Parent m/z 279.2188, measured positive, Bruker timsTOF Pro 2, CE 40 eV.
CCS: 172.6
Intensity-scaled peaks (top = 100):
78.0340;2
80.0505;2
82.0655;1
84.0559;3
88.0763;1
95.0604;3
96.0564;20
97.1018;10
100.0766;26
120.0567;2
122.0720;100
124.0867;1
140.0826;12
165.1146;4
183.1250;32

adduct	[M+H]+
formula	C15H26N4O
groups	secondary amine
smiles	CC1CCCCC1OCCNC1CCc2ncnn2C1
